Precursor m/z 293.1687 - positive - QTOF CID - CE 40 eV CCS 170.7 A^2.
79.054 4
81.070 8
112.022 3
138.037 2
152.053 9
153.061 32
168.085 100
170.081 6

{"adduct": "[M+H-H2O]+", "candidate_formulas": "C24H22 (-0.5 ppm), C14H20F2N6 (+0.8 ppm), C16H26N2O2S (+1.6 ppm), C13H27FN2O3S (-2.1 ppm), C9H23FN8OS (+6.5 ppm); 25 CHNOPSFCl formulas within 10 ppm", "formula": "C16H26N2O2S", "groups": "amide; alcohol; thiazole", "smiles": "CC(NC(=O)CC(C)(O)C1CC1)c1nc(C(C)(C)C)cs1"}
